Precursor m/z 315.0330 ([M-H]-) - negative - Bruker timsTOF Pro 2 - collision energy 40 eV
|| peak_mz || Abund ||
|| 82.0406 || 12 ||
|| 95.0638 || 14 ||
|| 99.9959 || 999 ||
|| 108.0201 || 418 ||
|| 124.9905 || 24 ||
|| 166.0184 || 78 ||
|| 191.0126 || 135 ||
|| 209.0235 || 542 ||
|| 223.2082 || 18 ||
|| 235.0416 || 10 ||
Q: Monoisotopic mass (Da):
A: 316.0397
Q: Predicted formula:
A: C11H13ClN4O3S
Q: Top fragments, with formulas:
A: 209.0235 C8H6ClN4O-, 108.0201 C4H2N3O-, 99.9959 C4H3ClN-
Q: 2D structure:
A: [nH]1cc(Cl)cc1C(=O)Nc1ccn(CCS(C)(=O)=O)n1
